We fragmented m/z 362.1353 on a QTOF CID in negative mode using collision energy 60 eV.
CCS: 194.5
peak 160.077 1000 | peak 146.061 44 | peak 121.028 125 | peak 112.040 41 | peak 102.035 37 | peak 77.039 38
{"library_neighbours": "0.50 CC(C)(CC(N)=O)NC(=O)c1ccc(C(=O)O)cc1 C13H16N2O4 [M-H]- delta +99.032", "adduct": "[M+HCOO]-", "formula": "C16H19N3O4", "precursor_ion": "C17H20N3O6-", "fragments": "160.077 C10H10NO-, 146.061 C9H8NO-, 112.040 C5H6NO2-, 102.035 C7H4N-, 77.039 C6H5-"}
